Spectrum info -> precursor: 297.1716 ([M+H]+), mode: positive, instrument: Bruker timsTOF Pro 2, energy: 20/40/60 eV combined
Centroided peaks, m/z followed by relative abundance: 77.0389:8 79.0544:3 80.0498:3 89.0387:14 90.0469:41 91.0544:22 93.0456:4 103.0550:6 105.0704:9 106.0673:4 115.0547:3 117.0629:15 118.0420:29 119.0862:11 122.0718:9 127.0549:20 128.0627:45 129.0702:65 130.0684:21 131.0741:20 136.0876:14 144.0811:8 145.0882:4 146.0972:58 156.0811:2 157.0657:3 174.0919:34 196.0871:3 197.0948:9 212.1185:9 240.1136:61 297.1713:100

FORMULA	C17H20N4O
GROUPS	amide; benzene ring; pyrimidine
SMILES	Cc1ccnc(N(C)Cc2ccc(C(=O)NC3CC3)cc2)n1
NAME	N-cyclopropyl-4-{[methyl(4-methylpyrimidin-2-yl)amino]methyl}benzamide
